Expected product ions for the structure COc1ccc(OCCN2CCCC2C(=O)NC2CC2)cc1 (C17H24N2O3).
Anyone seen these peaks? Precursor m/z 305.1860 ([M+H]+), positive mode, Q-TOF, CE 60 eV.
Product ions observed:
strong (>30%): 96.081 [C6H10N+]
medium (5-30%): 123.045 [C7H7O2+] 108.058 [C7H8O+] 95.049 [C6H7O+] 91.054 [C7H7+] 82.065 [C5H8N+] 77.039 [C6H5+] 68.050 [C4H6N+]
